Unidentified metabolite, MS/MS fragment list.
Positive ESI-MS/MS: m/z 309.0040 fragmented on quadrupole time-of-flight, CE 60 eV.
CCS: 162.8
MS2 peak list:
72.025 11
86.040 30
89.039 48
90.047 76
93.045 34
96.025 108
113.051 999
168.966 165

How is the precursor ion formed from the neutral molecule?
[M+H]+
Formula, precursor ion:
C13H11BrFN2O+
Which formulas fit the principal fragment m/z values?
113.051 C5H6FN2+; 96.025 C5H3FN+; 90.047 C7H6+; 89.039 C7H5+
The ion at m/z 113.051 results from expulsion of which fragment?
C8H5BrO
Molecular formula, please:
C13H10BrFN2O
How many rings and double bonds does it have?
9
Key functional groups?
amide, benzene ring, pyridine, aryl fluoride, aryl bromide
Can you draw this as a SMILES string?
O=C(Cc1cccc(Br)c1)Nc1ccncc1F
Give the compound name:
2-(3-bromophenyl)-N-(3-fluoropyridin-4-yl)acetamide
